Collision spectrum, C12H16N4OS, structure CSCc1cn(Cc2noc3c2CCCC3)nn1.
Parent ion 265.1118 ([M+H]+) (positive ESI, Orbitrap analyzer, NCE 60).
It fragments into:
above 30% of base peak: 79.0538 91.0538 95.0487
5-30%: 53.0383 54.0336 55.0176 55.0540 65.0382 67.0413 67.0539 77.0382 80.0491 81.0695 93.0569 93.0694 94.0647 105.0443 106.0648 133.0757 145.0757
